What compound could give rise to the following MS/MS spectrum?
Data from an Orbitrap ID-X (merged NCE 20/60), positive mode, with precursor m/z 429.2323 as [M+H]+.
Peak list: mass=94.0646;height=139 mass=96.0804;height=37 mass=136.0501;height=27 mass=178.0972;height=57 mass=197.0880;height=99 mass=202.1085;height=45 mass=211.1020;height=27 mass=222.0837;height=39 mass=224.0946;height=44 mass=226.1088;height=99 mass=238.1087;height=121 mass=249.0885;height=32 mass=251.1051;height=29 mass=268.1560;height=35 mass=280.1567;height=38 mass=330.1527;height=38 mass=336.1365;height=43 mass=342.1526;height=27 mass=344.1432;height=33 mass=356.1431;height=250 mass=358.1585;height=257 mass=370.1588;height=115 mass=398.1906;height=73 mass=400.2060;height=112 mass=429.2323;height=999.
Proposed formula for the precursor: C21H27F2N8+
Give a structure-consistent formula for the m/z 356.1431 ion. C17H16F2N7+
Which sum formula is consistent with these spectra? C21H26F2N8
Likely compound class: Organoheterocyclic compounds > Pyrazolopyridines
Elucidated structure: CC(C)n1ncc2cnc(Nc3cc(C4CCNC4)nc(N4CCC(F)(F)C4)n3)cc21
